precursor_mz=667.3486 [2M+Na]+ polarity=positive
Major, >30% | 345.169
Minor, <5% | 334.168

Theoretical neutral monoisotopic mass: 322.1794
Formula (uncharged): C19H22N4O
Instrument: Bruker timsTOF Pro 2
Collision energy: 20 eV
Collision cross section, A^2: 264.9
